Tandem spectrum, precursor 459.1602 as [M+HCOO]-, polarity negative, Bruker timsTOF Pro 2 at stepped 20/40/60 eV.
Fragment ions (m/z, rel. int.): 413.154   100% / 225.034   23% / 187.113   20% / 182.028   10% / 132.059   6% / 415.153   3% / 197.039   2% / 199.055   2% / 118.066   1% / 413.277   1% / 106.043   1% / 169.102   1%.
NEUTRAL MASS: 414.1613
CANDIDATE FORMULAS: C22H26N2O4S (+1.6 ppm), C17H33Cl2N2O3P (+3.4 ppm), C11H23F5N6O5 (-7.3 ppm), C17H24ClFN6O3 (+9.1 ppm); 155 CHNOPSFCl formulas within 10 ppm
FORMULA: C22H26N2O4S
FRAGMENTS: 413.154 C22H25N2O4S-, 187.113 C13H15O-, 182.028 C8H8NO2S-, 132.059 C9H8O-
SMILES: CC(NC(=O)C1CC12CC(C)(C)Oc1ccccc12)c1cccc(S(N)(=O)=O)c1
